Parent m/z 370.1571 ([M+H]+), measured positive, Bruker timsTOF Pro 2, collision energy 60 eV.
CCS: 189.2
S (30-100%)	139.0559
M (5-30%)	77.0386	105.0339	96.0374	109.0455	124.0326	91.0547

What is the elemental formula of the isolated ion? C20H21FN3O3+. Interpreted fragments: 139.0559 C8H8FO+, 109.0455 C7H6F+, 105.0339 C7H5O+, 96.0374 C6H5F+, 77.0386 C6H5+. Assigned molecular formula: C20H20FN3O3. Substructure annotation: amide; methoxy; benzene ring; pyrazole; aryl fluoride. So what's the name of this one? N-[(3-fluoro-4-methoxyphenyl)methyl]-4-methoxy-N-methyl-1-phenyl-1H-pyrazole-3-carboxamide. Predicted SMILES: c1(CN(C)C(=O)c2nn(-c3ccccc3)cc2OC)ccc(OC)c(F)c1.
